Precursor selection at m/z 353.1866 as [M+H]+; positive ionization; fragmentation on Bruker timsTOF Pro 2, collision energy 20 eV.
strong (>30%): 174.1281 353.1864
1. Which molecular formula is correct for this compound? C21H24N2O3
2. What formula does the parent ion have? C21H25N2O3+
3. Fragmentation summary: 174.1281 C12H16N+
4. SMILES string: CC(C(=O)NCc1ccc(C(=O)O)cc1)N1CCCc2ccccc2C1
